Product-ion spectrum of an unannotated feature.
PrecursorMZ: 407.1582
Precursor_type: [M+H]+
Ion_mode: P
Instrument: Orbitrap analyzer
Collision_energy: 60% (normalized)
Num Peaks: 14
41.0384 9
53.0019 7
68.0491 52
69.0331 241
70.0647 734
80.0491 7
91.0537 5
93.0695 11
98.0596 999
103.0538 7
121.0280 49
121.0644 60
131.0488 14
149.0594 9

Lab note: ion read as [M+H]+, so M = 407.1582 - 1.0073 = 406.1509 Da.
Formula: C21H21F3N2O3, +1.2 ppm, RDBE 11 (one of 80 candidates at 5 ppm).
Taking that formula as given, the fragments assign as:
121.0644 C8H9O+, loss of C13H13F3N2O2
121.0280 C7H5O2+, loss of C14H17F3N2O
98.0596 C5H8NO+, loss of C16H14F3NO2
70.0647 C4H8N+, loss of C17H14F3NO3; pyrrolinium (proline/pyrrolidine immonium)
69.0331 C4H5O+, loss of C17H17F3N2O2
68.0491 C4H6N+, loss of C17H16F3NO3
Identity: 2-ethoxy-N-[(2-oxopyrrolidin-1-yl)methyl]-N-[3-(trifluoromethyl)phenyl]benzamide, C21H21F3N2O3, structure C1CCC(=O)N1CN(C(=O)c1ccccc1OCC)c1cccc(C(F)(F)F)c1.
